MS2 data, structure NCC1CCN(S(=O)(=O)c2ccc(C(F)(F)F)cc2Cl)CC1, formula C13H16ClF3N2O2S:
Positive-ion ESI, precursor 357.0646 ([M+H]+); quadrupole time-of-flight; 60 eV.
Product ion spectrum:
> 30 %: m/z 178.988
5–30 %: m/z 82.065,96.081,144.019,206.993
Collision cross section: 176.7
